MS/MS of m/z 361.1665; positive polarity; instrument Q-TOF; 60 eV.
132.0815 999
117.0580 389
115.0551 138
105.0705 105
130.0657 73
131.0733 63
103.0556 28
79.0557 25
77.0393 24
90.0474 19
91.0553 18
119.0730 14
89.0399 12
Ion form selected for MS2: [M+H]+. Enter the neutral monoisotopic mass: 360.1586. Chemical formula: C21H20N4O2. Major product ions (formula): 132.0815 C9H10N+; 130.0657 C9H8N+; 117.0580 C8H7N+; 115.0551 C9H7+; 105.0705 C8H9+. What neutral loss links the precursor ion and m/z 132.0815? C12H11N3O2. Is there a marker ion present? 77.0393 = phenyl. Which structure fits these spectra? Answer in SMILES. Cc1cc(Oc2ncccn2)ccc1NC(=O)CN1CCc2ccccc21.
